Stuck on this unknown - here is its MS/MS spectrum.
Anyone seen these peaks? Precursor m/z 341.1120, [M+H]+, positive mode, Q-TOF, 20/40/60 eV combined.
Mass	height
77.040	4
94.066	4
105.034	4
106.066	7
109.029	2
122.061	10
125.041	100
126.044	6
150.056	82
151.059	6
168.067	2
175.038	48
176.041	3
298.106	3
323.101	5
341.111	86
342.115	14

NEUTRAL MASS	340.1035
PRECURSOR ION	C16H16F3N2O3+
FRAGMENTS	323.101 C16H14F3N2O2+, 175.038 C8H6F3O+
NEUTRAL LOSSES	H2O (water) to 323.101
FORMULA	C16H15F3N2O3
RDBE	9
GROUPS	amide, benzene ring, pyridine, aryl fluoride
SMILES	Cc1cc(=O)c(C(=O)NCc2ccc(OC(F)F)c(F)c2)cn1C
